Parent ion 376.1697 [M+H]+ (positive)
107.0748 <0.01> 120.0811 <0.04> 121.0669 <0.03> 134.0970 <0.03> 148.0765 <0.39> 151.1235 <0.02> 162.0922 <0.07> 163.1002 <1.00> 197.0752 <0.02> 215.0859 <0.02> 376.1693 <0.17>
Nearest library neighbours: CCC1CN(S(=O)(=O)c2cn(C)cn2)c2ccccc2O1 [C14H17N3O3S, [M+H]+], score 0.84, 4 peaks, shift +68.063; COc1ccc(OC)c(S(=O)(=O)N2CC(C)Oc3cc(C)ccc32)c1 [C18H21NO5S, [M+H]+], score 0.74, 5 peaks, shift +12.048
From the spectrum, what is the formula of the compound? C19H25N3O3S
Propose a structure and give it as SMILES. CCc1nc(S(=O)(=O)N2CCOc3c(C)cc(C)cc32)cn1CC1CC1
MS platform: Bruker timsTOF Pro 2
CE: 20/40/60 eV combined
CCS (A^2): 185.3
